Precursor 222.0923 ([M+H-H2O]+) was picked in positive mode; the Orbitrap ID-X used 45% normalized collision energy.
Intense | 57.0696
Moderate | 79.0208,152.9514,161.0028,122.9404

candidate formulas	C10H16F3NS (+0.1 ppm), C12H14FNO3 (-0.8 ppm), C8H13N7S (+1.1 ppm), C7H15ClFN5O (+2.8 ppm); 7 CHNOPSFCl formulas within 5 ppm
formula	C12H14FNO3
groups	carboxylic acid; amide; benzene ring; aryl fluoride
smiles	CC(C)(C)C(=O)Nc1ccc(F)c(C(=O)O)c1
